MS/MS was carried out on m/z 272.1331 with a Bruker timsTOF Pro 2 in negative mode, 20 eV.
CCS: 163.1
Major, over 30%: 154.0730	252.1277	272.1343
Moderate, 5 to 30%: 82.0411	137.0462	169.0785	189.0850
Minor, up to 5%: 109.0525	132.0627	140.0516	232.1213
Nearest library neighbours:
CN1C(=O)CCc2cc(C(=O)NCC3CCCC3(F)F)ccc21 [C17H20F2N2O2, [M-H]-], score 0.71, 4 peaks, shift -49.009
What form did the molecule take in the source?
[M-H]-
Which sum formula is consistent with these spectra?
C11H17F2N5O
Top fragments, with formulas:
252.1277 C11H15FN5O-; 189.0850 C8H11F2N2O-; 154.0730 C5H8N5O-
Best-matching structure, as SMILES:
Cn1nncc1CNC(=O)NC1CCC(F)(F)CC1
